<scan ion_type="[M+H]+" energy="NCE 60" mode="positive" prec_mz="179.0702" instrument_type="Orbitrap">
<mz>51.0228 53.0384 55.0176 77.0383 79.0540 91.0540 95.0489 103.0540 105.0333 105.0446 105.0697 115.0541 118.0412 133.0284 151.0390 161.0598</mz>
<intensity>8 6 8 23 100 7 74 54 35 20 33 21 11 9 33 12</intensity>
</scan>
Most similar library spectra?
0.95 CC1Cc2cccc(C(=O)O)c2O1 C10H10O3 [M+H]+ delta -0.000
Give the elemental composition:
C10H10O3
Calculated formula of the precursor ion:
C10H11O3+
Neutral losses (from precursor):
C2H4 (ethylene) to 151.0390
Which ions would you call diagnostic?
105.0333 = benzoyl, 77.0383 = phenyl
Structure, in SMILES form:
c1ccc2c(c1C(=O)O)OCC2C
